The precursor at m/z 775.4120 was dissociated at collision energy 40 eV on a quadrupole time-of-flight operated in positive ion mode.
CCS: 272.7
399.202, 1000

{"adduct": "[2M+Na]+", "formula": "C19H28N4O4", "precursor_ion": "C38H56N8NaO8+"}
